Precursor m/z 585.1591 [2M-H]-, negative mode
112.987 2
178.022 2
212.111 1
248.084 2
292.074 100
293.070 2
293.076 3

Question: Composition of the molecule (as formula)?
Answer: C15H16ClNO3
Question: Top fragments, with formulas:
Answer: 292.074 C15H15ClNO3-
Question: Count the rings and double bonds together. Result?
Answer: 8
Question: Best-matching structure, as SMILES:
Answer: C1CCN(C(=O)C2CC2c2ccccc2Cl)C1C(=O)O
Question: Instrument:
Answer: Bruker timsTOF Pro 2
Question: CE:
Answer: 20/40/60 eV combined
Question: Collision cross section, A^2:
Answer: 229.1
